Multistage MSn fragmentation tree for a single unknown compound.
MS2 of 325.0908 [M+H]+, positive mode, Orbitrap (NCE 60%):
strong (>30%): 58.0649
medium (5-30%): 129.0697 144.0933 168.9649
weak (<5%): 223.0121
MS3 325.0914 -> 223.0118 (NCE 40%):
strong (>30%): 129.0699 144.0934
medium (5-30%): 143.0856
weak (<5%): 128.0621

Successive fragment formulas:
C15H22BrN2O+ -(C4H10N2O)-> C11H12Br+
Question: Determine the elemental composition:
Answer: C15H21BrN2O
Question: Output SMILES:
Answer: C(=O)(NCC1(Cc2cccc(Br)c2)CC1)C(C)(C)N
